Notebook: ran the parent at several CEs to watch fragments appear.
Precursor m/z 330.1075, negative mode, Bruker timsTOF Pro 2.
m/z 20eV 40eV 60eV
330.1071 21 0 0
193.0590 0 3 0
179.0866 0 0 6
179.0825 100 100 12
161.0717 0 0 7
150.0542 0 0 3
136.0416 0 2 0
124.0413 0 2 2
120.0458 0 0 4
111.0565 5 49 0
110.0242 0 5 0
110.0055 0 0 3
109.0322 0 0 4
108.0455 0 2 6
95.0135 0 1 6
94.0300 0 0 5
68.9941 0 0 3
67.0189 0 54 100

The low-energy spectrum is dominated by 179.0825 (C9H11N2O2-), the high-energy spectrum by 67.0189 (C4H3O-).
adduct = [M-H]-
fragments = 179.0825 C9H11N2O2-; 111.0565 C5H7N2O-; 67.0189 C4H3O-
formula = C14H16F3N3O3
smiles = O=C(NC1(C(F)(F)F)CC1)N1CCN(C(=O)c2ccco2)CC1
